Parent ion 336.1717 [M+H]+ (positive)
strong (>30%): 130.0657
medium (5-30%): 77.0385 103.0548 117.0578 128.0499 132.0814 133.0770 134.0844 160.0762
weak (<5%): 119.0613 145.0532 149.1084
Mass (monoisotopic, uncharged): 335.1634. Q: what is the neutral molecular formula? C20H21N3O2. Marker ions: 130.0657 = indolylmethyl (quinolinium), 77.0385 = phenyl. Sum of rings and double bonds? 12. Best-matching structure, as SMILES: COc1cccc2[nH]cc(CC(=O)N3CCN(C)c4ccccc43)c12. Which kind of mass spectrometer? Bruker timsTOF Pro 2. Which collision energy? 60 eV. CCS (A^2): 176.8.
